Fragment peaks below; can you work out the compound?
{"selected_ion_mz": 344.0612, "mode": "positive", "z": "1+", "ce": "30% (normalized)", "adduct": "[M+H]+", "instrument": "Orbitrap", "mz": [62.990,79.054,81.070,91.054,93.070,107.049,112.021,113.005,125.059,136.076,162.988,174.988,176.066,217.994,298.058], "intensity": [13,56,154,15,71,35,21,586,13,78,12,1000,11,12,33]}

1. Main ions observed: 174.988 C6H7O2S2+, 136.076 C8H10NO+, 81.070 C6H9+
2. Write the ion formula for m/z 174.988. C6H7O2S2+
3. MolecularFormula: C14H17NO5S2
4. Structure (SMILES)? CS(=O)(=O)c1ccc(CNC(=O)C2(C(=O)O)CC=CCC2)s1
